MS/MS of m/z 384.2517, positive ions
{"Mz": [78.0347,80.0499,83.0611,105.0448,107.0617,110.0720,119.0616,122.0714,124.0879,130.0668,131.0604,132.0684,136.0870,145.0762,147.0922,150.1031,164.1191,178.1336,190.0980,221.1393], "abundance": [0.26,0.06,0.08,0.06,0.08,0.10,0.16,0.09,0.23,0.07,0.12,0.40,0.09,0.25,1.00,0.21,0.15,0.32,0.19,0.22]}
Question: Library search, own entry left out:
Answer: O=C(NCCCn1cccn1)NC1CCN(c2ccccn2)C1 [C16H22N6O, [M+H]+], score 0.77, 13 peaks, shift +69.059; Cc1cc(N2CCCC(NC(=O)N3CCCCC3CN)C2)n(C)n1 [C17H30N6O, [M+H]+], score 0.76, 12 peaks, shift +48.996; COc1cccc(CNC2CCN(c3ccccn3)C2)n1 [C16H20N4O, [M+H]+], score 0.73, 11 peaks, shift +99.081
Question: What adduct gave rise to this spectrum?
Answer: [M+H]+
Question: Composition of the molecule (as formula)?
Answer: C20H29N7O
Question: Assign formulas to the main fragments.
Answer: 178.1336 C10H16N3+; 147.0922 C9H11N2+; 132.0684 C8H8N2+
Question: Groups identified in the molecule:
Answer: urea; pyridine; piperidine; pyrrolidine; pyrazole
Question: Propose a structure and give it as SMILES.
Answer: Cc1cc(N2CCCC(NC(=O)NC3CCN(c4ccccn4)C3)C2)n(C)n1
Question: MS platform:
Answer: Bruker timsTOF Pro 2
Question: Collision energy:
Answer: 60 eV
Question: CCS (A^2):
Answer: 184.2
